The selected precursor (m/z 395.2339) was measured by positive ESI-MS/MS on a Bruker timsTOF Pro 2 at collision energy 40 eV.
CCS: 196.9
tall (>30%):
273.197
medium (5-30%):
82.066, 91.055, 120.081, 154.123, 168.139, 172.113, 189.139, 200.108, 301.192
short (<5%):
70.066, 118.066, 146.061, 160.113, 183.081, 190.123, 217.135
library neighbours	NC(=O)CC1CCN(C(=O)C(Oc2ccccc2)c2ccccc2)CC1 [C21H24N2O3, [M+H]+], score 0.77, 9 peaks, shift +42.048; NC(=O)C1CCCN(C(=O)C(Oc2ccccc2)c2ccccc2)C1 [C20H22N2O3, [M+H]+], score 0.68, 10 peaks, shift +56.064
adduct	[M+H]+
neutral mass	394.2256
formula	C24H30N2O3
precursor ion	C24H31N2O3+
fragments	273.197 C17H25N2O+; 200.108 C13H14NO+; 189.139 C12H17N2+; 168.139 C10H18NO+; 154.123 C9H16NO+; 120.081 C8H10N+; 91.055 C7H7+; 82.066 C5H8N+
diagnostic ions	91.055 = benzyl/tropylium
rdbe	11
name	N-[1-(2-phenoxy-2-phenylacetyl)piperidin-4-yl]pentanamide
smiles	C(=O)(C(Oc1ccccc1)c1ccccc1)N1CCC(NC(=O)CCCC)CC1
